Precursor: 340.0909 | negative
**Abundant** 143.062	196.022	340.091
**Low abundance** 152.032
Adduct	[M-H]-
Formula	C18H13F2N3O2
Precursor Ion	C18H12F2N3O2-
Fragments	196.022 C9H4F2NO2-; 152.032 C8H4F2N-; 143.062 C9H7N2-
Smiles	O=C(CNC(=O)c1ccc(F)c(F)c1)Nc1ccc2ncccc2c1
Instrument	Bruker timsTOF Pro 2
Collision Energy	20 eV
Ccs	180.5
